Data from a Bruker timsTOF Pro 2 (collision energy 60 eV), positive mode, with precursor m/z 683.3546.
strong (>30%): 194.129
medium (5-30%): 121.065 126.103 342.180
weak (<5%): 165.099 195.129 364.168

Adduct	[2M+H]+
Formula	C19H23N3O3
Groups	amide, phenol, benzene ring, piperidine
Smiles	Cc1ccc(CC(=O)N2CCCC(c3noc(C4CC4)n3)C2)cc1O
